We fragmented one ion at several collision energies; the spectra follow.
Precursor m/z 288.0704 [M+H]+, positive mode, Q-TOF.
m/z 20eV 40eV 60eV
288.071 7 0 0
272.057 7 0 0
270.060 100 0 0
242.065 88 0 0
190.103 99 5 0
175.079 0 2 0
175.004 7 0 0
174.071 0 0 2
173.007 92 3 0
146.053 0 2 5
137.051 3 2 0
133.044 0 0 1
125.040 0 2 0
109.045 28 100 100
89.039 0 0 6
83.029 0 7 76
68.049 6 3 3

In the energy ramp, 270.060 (C12H13FNO3S+) starts as the base peak and 109.045 (C7H6F+) ends as it.
fragments	270.060 C12H13FNO3S+, 242.065 C11H13FNO2S+, 173.007 C7H6FO2S+, 109.045 C7H6F+
formula	C12H14FNO4S
smiles	OC(=O)C1CCN(S(=O)(=O)c2ccc(F)cc2C)C1
